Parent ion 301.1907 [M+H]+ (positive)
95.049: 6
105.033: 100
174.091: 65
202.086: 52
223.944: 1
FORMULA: C18H24N2O2
DIAGNOSTIC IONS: 105.033 = benzoyl
SMILES: CC1CCN(C(=O)C2CCCN2C(=O)c2ccccc2)CC1
INSTRUMENT: Orbitrap ID-X
COLLISION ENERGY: stepped or merged NCE 15/20/60
